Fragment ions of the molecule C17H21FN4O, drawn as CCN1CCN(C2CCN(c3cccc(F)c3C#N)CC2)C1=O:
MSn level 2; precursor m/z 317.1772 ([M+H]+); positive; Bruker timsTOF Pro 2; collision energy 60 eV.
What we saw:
**TALL [>30%]** 149.0515 [C8H6FN2+]	185.0644 [C12H8FN+]	147.0369 [C8H4FN2+]	122.0411 [C7H5FN+]	174.0720 [C11H9FN+]	187.0670 [C11H8FN2+]
**MEDIUM [5-30%]** 115.0872 [C5H11N2O+]	135.0485 [C8H6FN+]	148.0567 [C9H7FN+]	127.0296 [C8H3N2+]	155.0361	102.0344 [C7H4N+]
